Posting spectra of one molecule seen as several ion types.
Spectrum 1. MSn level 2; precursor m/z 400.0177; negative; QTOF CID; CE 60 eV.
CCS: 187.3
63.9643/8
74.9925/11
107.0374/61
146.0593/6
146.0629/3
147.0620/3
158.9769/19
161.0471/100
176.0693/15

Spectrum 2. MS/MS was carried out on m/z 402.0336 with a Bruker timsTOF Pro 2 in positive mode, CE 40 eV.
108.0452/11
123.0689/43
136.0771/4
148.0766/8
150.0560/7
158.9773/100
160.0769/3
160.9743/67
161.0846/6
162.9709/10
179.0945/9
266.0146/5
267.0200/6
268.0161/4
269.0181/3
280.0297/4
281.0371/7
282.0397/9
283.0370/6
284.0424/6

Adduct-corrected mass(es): 401.0250 from 400.0177 as [M-H]-, 401.0263 from 402.0336 as [M+H]+.
formula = C17H17Cl2NO4S
fragments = from the [M+H]+ precursor, 179.0945 C10H13NO2+, 158.9773 C7H5Cl2+, 148.0766 C9H10NO+, 123.0689 C7H9NO+, 108.0452 C6H6NO+
smiles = COc1ccccc1NC(=O)C(C)S(=O)(=O)Cc1ccc(Cl)c(Cl)c1
